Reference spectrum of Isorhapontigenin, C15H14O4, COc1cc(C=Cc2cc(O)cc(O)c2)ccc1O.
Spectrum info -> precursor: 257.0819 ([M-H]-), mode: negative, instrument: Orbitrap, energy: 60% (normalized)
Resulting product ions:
mz_array = { 41.003,141.070,143.050,159.045,167.050,169.065,171.045,173.060,180.057,185.060,195.044,196.052,197.060,199.039,212.047,213.055,223.039,224.046,240.042,241.050 };
intensity_array = { 0.15,0.09,0.09,0.07,0.08,0.13,0.26,0.15,0.06,0.66,0.17,0.29,0.81,0.85,0.18,1.00,0.08,0.12,0.11,0.92 };
ann = ["","","","","","","","","C13H8O-","","C13H7O2-","C13H8O2-","C13H9O2-","","","C13H9O3-","C14H7O3-","C14H8O3-","","C14H9O4-"]
